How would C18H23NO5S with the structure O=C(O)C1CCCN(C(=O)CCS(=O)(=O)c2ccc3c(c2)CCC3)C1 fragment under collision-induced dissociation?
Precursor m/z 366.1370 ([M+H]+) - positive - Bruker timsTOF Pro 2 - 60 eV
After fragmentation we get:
- ABUNDANT, >30%: 165.0374; 116.0626; 84.0808; 112.0762
- LESS ABUNDANT, 5-30%: 137.0424; 115.0543; 124.0759; 103.0543
